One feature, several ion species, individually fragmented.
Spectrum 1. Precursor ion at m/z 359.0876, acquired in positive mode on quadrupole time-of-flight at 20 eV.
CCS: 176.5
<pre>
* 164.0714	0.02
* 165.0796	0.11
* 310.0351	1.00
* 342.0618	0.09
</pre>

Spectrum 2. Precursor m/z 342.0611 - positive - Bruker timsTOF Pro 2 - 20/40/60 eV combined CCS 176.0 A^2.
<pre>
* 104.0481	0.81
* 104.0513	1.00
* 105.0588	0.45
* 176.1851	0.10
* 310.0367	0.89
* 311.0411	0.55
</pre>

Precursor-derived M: 341.0538 from 359.0876 as [M+NH4]+, 341.0538 from 342.0611 as [M+H]+.
{"formula": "C15H13F2NO4S", "fragments": "from the [M+NH4]+ precursor, 342.0618 C15H14F2NO4S+, 310.0351 C14H10F2NO3S+", "smiles": "COC(=O)c1ccc(C)c(NS(=O)(=O)c2ccc(F)cc2F)c1"}
